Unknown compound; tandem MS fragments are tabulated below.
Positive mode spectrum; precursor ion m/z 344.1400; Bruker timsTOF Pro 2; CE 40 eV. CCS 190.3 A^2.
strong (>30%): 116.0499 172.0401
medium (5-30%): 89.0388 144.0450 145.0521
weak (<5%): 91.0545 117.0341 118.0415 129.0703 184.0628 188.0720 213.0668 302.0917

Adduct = [M+H]+
Neutral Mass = 343.1321
Precursor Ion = C21H18N3O2+
Fragments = 172.0401 C10H6NO2+; 116.0499 C8H6N+; 89.0388 C7H5+
Diagnostic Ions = 91.0545 = benzyl/tropylium
Formula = C21H17N3O2
Rdbe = 15
Groups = amide, nitrile, benzene ring
Smiles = C=CCN(Cc1ccc(C#N)cc1)C(=O)c1ccc(-c2cnco2)cc1
